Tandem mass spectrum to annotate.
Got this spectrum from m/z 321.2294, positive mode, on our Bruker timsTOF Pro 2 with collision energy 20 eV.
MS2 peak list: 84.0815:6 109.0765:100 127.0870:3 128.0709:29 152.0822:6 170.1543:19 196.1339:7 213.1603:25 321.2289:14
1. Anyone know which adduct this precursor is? [M+H]+
2. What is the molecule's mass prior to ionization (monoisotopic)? 320.2212
3. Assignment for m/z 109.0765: C6H9N2+
4. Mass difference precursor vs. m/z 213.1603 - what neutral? C6H8N2
5. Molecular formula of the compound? C17H28N4O2
6. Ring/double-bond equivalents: 6
7. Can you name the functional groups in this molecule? urea; piperidine; pyrazole
8. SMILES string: CC(NC(=O)N1CCC(OC2CCCC2)CC1)c1ccn(C)n1
